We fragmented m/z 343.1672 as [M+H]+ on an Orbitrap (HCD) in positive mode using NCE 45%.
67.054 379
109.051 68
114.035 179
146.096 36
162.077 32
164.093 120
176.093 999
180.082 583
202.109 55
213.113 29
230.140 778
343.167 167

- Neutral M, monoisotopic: 342.1604
- Candidate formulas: C17H19FN6O (-1.5 ppm), C14H28FO6P (-2.4 ppm), C16H26N2O4S (-4.1 ppm), C11H24ClFN6O3 (+4.9 ppm); 29 CHNOPSFCl formulas within 5 ppm
- Which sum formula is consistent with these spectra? C17H19FN6O
- Give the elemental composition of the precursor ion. C17H20FN6O+
- From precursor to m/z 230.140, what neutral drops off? C5H4FNO
- Please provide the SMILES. Cc1nc2ncnn2c(N2CCC(COc3ccc(F)cn3)C2)c1C
